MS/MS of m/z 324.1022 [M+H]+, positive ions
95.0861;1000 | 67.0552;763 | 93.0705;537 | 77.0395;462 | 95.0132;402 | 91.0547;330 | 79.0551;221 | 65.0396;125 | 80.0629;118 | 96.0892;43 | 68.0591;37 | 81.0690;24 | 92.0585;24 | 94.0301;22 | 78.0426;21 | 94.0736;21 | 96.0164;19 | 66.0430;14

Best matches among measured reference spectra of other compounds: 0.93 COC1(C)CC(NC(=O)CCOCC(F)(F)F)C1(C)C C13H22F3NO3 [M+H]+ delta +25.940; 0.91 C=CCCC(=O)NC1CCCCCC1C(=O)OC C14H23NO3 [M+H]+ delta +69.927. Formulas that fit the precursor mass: C14H17N3O4S (+2.9 ppm), C12H19F2N3OS2 (+3.6 ppm), C8H17ClF3N5O3 (-7.1 ppm), C15H18NO5P (+8.2 ppm); 66 CHNOPSFCl formulas within 10 ppm. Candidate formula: C14H17N3O4S. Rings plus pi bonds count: 8. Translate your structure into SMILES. C(NS(=O)(=O)C1C2CCCCC21)c1noc(-c2ccco2)n1. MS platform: Bruker timsTOF Pro 2. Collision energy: 60 eV. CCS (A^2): 174.6.
